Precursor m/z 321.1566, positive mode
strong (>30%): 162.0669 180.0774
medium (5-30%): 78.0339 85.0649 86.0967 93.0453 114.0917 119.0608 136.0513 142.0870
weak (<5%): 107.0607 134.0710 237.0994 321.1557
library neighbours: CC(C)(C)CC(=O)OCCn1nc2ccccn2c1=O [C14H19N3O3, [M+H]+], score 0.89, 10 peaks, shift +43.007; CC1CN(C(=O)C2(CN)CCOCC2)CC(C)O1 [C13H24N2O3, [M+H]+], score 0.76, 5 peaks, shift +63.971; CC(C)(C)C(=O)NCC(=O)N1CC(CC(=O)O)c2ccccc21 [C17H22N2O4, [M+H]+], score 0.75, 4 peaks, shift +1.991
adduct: [M+H]+
neutral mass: 320.1485
candidate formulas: C15H20N4O4 (+2.7 ppm), C12H24ClF3N2O2 (+4.6 ppm), C12H24N4O4S (-7.8 ppm); 31 CHNOPSFCl formulas within 10 ppm
formula: C15H20N4O4
precursor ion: C15H21N4O4+
smiles: O=C(NCC(=O)OCCn1nc2ccccn2c1=O)C(C)CC
instrument: Bruker timsTOF Pro 2
collision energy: 20/40/60 eV combined
ccs: 168.8
